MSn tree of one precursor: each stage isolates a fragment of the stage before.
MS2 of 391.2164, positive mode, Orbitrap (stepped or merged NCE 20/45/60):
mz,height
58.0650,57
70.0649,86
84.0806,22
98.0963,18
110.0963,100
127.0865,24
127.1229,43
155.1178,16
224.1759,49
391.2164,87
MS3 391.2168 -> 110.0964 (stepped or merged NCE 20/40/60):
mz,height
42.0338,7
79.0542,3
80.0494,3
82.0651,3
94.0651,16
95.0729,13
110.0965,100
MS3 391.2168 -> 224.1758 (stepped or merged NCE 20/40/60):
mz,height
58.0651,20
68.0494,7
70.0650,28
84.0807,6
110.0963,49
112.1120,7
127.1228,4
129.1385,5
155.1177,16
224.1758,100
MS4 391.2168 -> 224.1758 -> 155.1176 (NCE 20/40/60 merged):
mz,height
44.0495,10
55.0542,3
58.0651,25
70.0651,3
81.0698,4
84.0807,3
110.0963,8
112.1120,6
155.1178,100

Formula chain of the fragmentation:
C20H31N4O2S+ -(C13H19N3O2S)-> C7H12N+
C20H31N4O2S+ -(C8H9NOS)-> C12H22N3O+ -(C4H7N)-> C8H15N2O+
The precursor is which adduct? [M+H]+. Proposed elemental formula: C20H30N4O2S. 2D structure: O=C(NCC1CCCN(CC(=O)N2CCc3sccc3C2)C1)C1CCCN1.
